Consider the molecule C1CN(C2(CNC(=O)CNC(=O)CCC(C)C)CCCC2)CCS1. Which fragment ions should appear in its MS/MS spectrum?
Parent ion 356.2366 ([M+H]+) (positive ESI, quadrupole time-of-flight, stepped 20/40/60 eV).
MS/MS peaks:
356.2375 100 C18H34N3O2S+
253.1916 23 C14H25N2O2+
156.1043 10 C8H14NO2+
155.1188 16 C8H15N2O+
128.1078 5 C7H14NO+
104.0534 26 C4H10NS+
99.0809 3 C6H11O+
98.0969 23 C6H12N+
81.0704 21 C6H9+
79.0547 4 C6H7+
76.0223 3 C2H6NS+
Ion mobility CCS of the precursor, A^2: 184.1
